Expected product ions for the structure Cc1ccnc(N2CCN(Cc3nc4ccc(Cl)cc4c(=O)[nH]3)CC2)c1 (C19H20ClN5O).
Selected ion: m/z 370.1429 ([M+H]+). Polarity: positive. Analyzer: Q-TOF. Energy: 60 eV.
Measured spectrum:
82.0656,8 [C5H8N+]  92.0502,42 [C6H6N+]  109.0769,14 [C6H9N2+]  133.0770,15  135.0926,100  145.0773,5  146.0847,9 [C9H10N2+]  161.1084,57.
Ion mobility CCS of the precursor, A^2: 191.2
